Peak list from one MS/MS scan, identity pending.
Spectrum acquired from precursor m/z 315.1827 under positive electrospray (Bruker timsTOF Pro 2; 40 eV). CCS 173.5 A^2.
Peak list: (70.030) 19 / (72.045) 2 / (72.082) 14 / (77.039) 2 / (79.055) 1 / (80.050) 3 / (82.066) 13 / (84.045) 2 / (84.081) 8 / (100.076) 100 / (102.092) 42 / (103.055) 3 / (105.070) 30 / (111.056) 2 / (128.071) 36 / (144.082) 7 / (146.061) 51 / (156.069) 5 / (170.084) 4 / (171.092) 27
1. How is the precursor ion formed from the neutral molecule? [M+H]+
2. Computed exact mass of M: 314.1743
3. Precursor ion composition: C17H23N4O2+
4. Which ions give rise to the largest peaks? 171.092 C11H11N2+; 146.061 C9H8NO+; 128.071 C6H10NO2+; 105.070 C8H9+; 102.092 C5H12NO+; 100.076 C5H10NO+; 72.082 C4H10N+; 70.030 C3H4NO+
5. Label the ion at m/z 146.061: C9H8NO+
6. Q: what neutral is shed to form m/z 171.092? C6H12N2O2
7. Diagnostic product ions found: 100.076 = methylene-morpholinium
8. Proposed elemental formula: C17H22N4O2
9. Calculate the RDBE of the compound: 9
10. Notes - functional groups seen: urea, benzene ring, morpholine, pyrazole
11. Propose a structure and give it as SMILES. CC1CN(C(=O)NCc2cccc(Cn3cccn3)c2)CCO1
12. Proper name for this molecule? 2-methyl-N-({3-[(1H-pyrazol-1-yl)methyl]phenyl}methyl)morpholine-4-carboxamide
